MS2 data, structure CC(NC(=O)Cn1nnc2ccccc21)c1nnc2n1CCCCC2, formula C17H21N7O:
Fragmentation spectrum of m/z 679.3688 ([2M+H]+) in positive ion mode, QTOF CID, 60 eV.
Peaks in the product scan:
340.1884|592 "C17H22N7O+"
312.1816|233
269.1409|75
241.1447|135
221.1400|330 "C11H17N4O+"
207.1242|102 "C10H15N4O+"
191.1297|70 "C10H15N4+"
181.1452|39 "C9H17N4+"
179.1298|123 "C9H15N4+"
164.1187|1000 "C9H14N3+"
151.1112|293
138.1029|217 "C7H12N3+"
CCS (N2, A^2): 247.8
